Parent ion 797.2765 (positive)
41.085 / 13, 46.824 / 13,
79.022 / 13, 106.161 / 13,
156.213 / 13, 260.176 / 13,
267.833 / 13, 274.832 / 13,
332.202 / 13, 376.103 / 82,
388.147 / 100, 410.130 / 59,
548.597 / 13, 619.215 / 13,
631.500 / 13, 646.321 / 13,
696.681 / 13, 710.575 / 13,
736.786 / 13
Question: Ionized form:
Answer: [2M+Na]+
Question: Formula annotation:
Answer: C17H23F2N3O3S
Question: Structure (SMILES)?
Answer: O=C(NCCc1cc(F)ccc1F)N1CCCC(N2CCCS2(=O)=O)C1
Question: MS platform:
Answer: Bruker timsTOF Pro 2
Question: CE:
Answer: 20 eV
Question: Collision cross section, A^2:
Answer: 250.7
